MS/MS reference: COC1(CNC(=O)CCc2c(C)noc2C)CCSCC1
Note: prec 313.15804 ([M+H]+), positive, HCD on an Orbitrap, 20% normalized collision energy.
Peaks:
Tall (30-100%)	130.06786 [C6H12NS+] 281.13162 [C14H21N2O2S+]
Medium (5-30%)	113.04132 [C6H9S+]
Short (0-5%)	110.05955 [C6H8NO+] 169.09670 [C8H13N2O2+]
